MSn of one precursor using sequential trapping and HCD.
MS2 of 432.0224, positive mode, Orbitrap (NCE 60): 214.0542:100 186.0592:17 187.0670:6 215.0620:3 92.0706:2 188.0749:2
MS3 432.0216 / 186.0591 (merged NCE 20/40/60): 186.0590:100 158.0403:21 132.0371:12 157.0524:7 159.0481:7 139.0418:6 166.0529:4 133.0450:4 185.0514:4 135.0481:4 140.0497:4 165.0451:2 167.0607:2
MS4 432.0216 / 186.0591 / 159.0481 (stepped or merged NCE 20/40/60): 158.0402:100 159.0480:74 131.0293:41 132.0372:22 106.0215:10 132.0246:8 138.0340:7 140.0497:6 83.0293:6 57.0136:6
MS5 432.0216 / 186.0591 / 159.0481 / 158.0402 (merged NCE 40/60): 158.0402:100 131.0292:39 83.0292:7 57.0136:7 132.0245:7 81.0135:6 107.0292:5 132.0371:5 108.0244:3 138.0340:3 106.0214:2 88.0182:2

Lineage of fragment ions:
C15H16FIN3O3+, minus C4H9INO3 gives C11H7FN2+, minus CHN gives C10H6FN+, minus H gives C10H5FN+
Q: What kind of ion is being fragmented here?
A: [M+H]+
Q: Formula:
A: C15H15FIN3O3
Q: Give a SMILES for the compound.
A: O=C(NCC(O)CO)c1ccncc1Nc1ccc(I)cc1F
Q: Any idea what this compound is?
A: Pimasertib
